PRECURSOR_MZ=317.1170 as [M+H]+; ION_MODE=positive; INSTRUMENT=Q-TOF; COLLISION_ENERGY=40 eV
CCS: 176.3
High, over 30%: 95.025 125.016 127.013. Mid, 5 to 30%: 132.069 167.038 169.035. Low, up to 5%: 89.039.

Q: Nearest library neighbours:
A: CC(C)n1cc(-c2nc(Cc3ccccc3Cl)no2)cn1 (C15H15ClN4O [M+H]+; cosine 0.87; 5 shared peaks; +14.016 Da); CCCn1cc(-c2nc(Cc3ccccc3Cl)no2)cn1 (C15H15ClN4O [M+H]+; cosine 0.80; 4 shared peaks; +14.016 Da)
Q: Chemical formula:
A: C16H17ClN4O
Q: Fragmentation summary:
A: 167.038 C8H8ClN2+; 132.069 C8H8N2+; 125.016 C7H6Cl+
Q: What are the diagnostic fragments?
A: 125.016 = chlorobenzyl
Q: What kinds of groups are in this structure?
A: benzene ring; pyrazole; aryl chloride
Q: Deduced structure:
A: C(c1noc(-c2cnn(C(C)(C)C)c2)n1)c1ccccc1Cl
